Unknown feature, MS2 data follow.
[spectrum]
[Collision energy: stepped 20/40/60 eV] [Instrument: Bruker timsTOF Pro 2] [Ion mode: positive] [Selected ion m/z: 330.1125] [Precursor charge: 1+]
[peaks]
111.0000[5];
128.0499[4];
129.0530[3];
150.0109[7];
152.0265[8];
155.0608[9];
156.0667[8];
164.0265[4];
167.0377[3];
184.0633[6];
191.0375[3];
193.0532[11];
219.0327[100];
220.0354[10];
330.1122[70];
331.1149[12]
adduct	[M+H]+
formula	C16H16ClN5O
name	1-(2-chlorophenyl)-N-(1,3-dimethyl-1H-pyrazol-4-yl)-5-methyl-1H-pyrazole-4-carboxamide
smiles	c1(NC(=O)c2cnn(-c3ccccc3Cl)c2C)cn(C)nc1C
